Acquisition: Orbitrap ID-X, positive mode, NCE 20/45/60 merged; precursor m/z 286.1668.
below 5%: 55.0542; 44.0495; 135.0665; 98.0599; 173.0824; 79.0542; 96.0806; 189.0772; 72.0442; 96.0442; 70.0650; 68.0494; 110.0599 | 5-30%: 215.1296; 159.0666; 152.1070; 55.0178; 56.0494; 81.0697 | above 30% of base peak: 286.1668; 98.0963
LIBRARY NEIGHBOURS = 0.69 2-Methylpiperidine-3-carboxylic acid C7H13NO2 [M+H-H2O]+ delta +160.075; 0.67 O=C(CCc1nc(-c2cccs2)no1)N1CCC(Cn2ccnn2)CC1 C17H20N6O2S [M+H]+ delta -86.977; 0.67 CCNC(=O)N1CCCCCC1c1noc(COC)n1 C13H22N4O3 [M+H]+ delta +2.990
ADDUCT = [M+H]+
NEUTRAL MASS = 285.1590
FORMULA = C15H19N5O
PRECURSOR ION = C15H20N5O+
SMILES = c1nc(NC2CCC(C)N(C(=O)C=C)C2)c2cc[nH]c2n1
